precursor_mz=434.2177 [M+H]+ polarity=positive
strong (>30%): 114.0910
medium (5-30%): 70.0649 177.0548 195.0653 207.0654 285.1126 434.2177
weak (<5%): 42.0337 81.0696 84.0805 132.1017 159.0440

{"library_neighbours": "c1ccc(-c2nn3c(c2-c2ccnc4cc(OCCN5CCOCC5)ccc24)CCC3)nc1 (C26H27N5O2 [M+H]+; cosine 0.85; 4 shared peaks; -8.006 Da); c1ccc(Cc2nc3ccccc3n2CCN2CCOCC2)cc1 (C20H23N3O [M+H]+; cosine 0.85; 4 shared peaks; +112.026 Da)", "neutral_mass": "433.2101", "formula": "C23H31NO7", "precursor_ion": "C23H32NO7+", "fragments": "285.1126 C17H17O4+, 207.0654 C11H11O4+, 195.0653 C10H11O4+, 177.0548 C10H9O3+, 159.0440 C10H7O2+, 114.0910 C6H12NO+, 84.0805 C5H10N+, 70.0649 C4H8N+", "smiles": "COc1c(C)c2c(c(O)c1CC=C(C)CCC(=O)OCCN1CCOCC1)C(=O)OC2", "name": "mycophenolate mofetil", "instrument": "Orbitrap ID-X", "collision_energy": "merged NCE 20/30/60"}
